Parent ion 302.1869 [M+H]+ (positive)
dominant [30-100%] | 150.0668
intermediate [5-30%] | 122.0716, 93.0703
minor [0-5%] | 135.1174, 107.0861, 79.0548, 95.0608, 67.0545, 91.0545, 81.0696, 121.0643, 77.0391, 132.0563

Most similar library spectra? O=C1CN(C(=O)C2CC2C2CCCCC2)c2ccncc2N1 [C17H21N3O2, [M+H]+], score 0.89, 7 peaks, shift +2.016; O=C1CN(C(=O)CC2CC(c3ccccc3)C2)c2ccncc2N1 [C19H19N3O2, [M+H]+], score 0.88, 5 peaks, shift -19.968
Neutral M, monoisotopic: 301.1790
Write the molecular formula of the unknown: C17H23N3O2
Which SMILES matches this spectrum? O=C1CN(C(=O)CCCC2CCCCC2)c2ccncc2N1
Name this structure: 1-(4-cyclohexylbutanoyl)-1H,2H,3H,4H-pyrido[3,4-b]pyrazin-3-one
Which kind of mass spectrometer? Bruker timsTOF Pro 2
Energy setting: 40 eV
CCS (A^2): 184.9
